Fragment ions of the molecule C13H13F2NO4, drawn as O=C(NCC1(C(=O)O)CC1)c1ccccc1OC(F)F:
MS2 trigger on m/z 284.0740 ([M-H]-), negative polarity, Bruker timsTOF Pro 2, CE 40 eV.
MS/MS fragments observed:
93.035 34
114.055 28
118.029 24
136.040 100
190.088 34
234.077 13
Collision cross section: 160.9
